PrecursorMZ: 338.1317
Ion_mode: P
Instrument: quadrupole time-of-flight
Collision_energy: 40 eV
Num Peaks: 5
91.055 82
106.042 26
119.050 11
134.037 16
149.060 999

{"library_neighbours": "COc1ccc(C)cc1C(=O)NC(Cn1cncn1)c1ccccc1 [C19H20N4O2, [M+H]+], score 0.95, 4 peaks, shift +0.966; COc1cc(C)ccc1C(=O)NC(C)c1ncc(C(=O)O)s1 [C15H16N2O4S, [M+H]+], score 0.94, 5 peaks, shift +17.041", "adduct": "[M+H]+", "candidate_formulas": "C16H17F2N3O3 (+1.9 ppm), C14H19F4N3S (+2.5 ppm), C12H16FN9S (+3.2 ppm), C18H24ClNOS (-6.8 ppm); 59 CHNOPSFCl formulas within 10 ppm", "formula": "C16H17F2N3O3", "fragments": "149.060 C9H9O2+; 91.055 C7H7+", "groups": "amide; methoxy; benzene ring", "smiles": "COc1cc(C)ccc1C(=O)NC1(c2noc(C(F)F)n2)CCC1"}
